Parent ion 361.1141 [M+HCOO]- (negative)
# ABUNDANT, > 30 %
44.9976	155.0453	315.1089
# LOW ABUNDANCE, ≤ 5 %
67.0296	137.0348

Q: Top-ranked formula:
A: C15H16N4O4
Q: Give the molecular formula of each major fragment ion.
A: 315.1089 C15H15N4O4-, 155.0453 C6H7N2O3-, 137.0348 C6H5N2O2-, 67.0296 C3H3N2-
Q: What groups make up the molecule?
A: amide, imide, furan, pyrazole
Q: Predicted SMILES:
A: O=C(CN1C(=O)CCC1=O)NCC(c1ccco1)n1cccn1
Q: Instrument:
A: Orbitrap ID-X
Q: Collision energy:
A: 20% (normalized)
